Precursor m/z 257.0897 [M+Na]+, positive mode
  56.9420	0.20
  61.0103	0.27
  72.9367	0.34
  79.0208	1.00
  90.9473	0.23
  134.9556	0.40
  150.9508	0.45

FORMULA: C12H14N2O3
INSTRUMENT: Orbitrap ID-X
COLLISION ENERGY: NCE 60%
